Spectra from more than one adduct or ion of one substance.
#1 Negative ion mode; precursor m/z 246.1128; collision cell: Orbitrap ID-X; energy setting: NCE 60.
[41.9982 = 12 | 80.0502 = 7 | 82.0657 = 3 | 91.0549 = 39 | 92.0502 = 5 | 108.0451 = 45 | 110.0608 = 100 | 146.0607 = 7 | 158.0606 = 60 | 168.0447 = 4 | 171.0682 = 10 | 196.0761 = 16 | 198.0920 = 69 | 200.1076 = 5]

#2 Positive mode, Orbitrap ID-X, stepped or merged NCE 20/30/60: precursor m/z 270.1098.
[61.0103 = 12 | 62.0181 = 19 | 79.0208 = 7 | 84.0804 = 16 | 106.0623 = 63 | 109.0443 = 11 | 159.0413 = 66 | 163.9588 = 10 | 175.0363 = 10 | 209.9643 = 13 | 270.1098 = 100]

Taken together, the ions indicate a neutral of 247.1201 from 246.1128 as [M-H]-; 247.1206 from 270.1098 as [M+Na]+.
Formula	C14H17NO3
Fragments	from the [M+Na]+ precursor, 106.0623 C5H9NNa+, 84.0804 C5H10N+
Name	1-(3-METHYLBENZOYL)PIPERIDINE-2-CARBOXYLIC ACID
Smiles	Cc1cccc(C(=O)N2CCCCC2C(=O)O)c1
